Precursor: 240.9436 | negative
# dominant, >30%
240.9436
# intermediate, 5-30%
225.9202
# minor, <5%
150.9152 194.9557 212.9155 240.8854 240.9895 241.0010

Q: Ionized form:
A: [M-H]-
Q: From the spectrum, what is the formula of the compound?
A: C8H7BrN2S
Q: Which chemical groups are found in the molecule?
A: thioether, benzene ring, imidazole, aryl bromide
Q: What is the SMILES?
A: CSc1nc2ccc(Br)cc2[nH]1
Q: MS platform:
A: Orbitrap ID-X
Q: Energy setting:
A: NCE 20
